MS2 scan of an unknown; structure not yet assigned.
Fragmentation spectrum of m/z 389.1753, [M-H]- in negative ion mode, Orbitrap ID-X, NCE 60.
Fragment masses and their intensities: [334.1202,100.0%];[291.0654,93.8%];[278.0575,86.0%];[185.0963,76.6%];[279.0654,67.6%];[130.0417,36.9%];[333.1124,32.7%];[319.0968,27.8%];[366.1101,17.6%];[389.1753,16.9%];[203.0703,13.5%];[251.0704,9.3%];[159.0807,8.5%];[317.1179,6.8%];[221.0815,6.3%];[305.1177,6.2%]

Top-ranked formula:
C25H26O4
What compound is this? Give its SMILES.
CC(C)=CCc1cc(-c2cc(=O)c3cc(CC=C(C)C)c(O)cc3o2)ccc1O
What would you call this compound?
Licoflavone B
